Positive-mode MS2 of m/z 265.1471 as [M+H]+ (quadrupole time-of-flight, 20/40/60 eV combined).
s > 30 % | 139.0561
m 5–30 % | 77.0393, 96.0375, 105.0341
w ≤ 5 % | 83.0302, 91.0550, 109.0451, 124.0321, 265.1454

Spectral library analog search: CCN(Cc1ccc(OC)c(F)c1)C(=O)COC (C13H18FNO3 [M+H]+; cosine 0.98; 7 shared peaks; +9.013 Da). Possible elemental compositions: C11H22FN2O2P (-1.8 ppm), C15H21ClN2 (+1.9 ppm), C13H20N4S (-4.0 ppm), C13H17FN4O (+4.5 ppm), C10H21FN4OS (-8.3 ppm); 13 CHNOPSFCl formulas within 10 ppm. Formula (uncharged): C13H17FN4O. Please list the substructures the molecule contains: methoxy; tertiary amine; benzene ring; aryl fluoride. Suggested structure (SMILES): c1c(CN(C)Cc2cn(C)nn2)ccc(OC)c1F.
